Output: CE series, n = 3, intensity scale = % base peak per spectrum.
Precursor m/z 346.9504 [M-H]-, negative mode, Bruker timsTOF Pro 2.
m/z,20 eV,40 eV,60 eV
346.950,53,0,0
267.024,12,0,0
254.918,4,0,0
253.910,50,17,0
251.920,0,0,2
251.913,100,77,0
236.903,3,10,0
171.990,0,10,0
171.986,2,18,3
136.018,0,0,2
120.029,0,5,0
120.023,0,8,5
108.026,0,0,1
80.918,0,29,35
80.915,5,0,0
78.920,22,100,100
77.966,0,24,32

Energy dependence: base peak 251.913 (C6H4BrFNO2S-) at low CE -> 78.920 (Br-) at high CE.
fragments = 267.024 C11H8FN2O3S-; 251.913 C6H4BrFNO2S-; 78.920 Br-; 77.966 NO2S-
formula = C11H10BrFN2O3S
smiles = c1cc(F)cc(Br)c1S(=O)(=O)NC(CC#C)C(N)=O
